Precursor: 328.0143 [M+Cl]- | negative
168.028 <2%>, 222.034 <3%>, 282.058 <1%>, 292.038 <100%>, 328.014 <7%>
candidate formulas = C10H10F3N3O2S (+1.1 ppm), C12H14ClF2NOS (-1.3 ppm), C8H13ClN5O3P (+1.5 ppm), C7H11F4N3O3S (-2.8 ppm), C7H9ClFN7O3 (+3.3 ppm); 27 CHNOPSFCl formulas within 5 ppm
formula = C10H10F3N3O2S
precursor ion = C10H10ClF3N3O2S-
fragments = 292.038 C10H9F3N3O2S-
smiles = CC(O)(CNC(=O)c1csc2cncn12)C(F)(F)F
instrument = Orbitrap ID-X
collision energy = 15% (normalized)
